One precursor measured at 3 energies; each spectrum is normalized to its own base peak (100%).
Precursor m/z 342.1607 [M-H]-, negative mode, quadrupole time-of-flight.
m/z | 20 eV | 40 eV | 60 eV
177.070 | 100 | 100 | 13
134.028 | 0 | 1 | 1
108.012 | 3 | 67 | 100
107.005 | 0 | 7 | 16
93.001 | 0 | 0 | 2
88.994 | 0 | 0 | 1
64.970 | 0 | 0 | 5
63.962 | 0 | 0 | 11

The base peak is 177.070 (C6H13N2O2S-) when the collision energy is low and 108.012 (C2H6NO2S-) when it is high.
{"fragments": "177.070 C6H13N2O2S-, 108.012 C2H6NO2S-, 63.962 O2S-", "formula": "C14H25N5O3S", "smiles": "CCNS(=O)(=O)C1CCN(C(=O)Nc2cnn(C(C)(C)C)c2)C1", "name": "N-(1-tert-butyl-1H-pyrazol-4-yl)-3-(ethylsulfamoyl)pyrrolidine-1-carboxamide"}
